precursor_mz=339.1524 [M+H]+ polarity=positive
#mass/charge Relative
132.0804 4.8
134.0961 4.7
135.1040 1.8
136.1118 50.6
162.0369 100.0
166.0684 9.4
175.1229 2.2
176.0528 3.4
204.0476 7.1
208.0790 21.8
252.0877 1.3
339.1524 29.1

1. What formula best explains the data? C20H22N2OS
2. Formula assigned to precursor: C20H23N2OS+
3. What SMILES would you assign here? Cc1cc(C)c(NC(=O)CSc2cn(C)c3ccccc23)c(C)c1
4. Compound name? N-mesityl-2-((1-methyl-1H-indol-3-yl)thio)acetamide
5. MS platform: Orbitrap ID-X
6. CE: NCE 20%
